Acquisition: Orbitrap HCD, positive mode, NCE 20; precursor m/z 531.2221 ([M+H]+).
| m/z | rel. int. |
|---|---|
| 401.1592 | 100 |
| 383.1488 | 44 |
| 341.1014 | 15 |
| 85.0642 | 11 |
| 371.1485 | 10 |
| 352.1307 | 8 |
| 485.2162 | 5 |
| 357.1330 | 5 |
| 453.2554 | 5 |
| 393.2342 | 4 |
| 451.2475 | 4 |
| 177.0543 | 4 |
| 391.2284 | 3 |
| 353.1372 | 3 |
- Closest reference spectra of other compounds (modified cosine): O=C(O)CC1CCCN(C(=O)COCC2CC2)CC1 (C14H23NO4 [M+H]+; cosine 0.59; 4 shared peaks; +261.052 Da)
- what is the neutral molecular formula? C28H34O10
- Main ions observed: 401.1592 C22H25O7+, 383.1488 C22H23O6+, 371.1485 C21H23O6+, 352.1307 C21H20O5+, 85.0642 C5H9O+
- What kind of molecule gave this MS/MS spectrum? Tannins
- Assigned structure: COc1cc2c(c(OC)c1OC)-c1c3cc4c(c1OCC(C)C(C)(O)C(=O)OC2C(C)(O)C(C)C3)OCO4
- Identify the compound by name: Gomisin D
- Which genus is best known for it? Schisandra
